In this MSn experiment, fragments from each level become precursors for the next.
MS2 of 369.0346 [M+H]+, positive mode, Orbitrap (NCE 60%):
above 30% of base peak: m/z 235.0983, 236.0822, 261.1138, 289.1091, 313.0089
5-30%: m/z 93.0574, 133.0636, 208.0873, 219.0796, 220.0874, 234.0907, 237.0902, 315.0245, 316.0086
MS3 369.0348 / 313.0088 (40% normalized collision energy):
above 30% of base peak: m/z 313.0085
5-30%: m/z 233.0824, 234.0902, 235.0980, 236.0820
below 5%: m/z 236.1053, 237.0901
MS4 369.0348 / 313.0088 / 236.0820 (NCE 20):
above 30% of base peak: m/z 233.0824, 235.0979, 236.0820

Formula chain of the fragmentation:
C17H14BrN4O+, minus C3H4O gives C14H10BrN4+
FORMULA	C17H13BrN4O
NP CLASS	Alkaloids > Anthranilic acid alkaloids > Acridone alkaloids
SMILES	C=CC(=O)Nc1ccc2ncnc(Nc3cccc(Br)c3)c2c1
REPORTED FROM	Homo sapiens
